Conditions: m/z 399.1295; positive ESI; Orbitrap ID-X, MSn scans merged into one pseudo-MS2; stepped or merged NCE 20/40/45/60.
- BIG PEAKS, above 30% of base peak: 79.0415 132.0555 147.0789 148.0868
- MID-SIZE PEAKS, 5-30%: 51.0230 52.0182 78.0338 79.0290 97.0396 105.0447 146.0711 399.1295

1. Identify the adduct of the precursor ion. [M+H]+
2. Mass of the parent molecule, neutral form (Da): 398.1224
3. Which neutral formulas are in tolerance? C17H20F2N4O3S (-0.5 ppm), C14H21F3N4O4S (-3.4 ppm), C13H24Cl2N6O4 (-3.5 ppm); 86 CHNOPSFCl formulas within 5 ppm
4. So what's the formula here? C17H20F2N4O3S
5. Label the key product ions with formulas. 148.0868 C8H10N3+, 147.0789 C8H9N3+, 146.0711 C8H8N3+, 132.0555 C7H6N3+, 78.0338 C5H4N+
6. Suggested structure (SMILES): CCC(=O)NCc1nc2c(n1C)CN(S(=O)(=O)c1ccc(F)cc1F)CC2
7. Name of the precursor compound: N-{[5-(2,4-DIFLUOROBENZENESULFONYL)-3-METHYL-3H,4H,5H,6H,7H-IMIDAZO[4,5-C]PYRIDIN-2-YL]METHYL}PROPANAMIDE
